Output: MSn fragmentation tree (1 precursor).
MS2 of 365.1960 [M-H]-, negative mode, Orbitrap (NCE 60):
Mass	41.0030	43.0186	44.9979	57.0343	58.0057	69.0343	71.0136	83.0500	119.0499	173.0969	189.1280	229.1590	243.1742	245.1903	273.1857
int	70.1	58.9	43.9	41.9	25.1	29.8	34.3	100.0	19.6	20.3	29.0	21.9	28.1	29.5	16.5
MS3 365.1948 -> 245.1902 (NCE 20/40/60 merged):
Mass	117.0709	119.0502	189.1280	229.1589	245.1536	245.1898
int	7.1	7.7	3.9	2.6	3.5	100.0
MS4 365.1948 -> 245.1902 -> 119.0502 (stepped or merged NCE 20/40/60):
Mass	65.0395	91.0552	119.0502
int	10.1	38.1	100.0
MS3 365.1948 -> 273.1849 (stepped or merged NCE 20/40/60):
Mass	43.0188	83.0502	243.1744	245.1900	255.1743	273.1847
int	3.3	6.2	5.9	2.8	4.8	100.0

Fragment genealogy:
C20H29O6- -(C3H4O5)-> C17H25O- -(C9H18)-> C8H7O-
C20H29O6- -(C2H4O4)-> C18H25O2-
Q: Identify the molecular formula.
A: C20H30O6
Q: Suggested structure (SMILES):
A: CC1CCC2(C)C(CC(O)C(O)C23CO3)C1(C)CCC1=CC(O)OC1=O
Q: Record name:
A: challenge-230
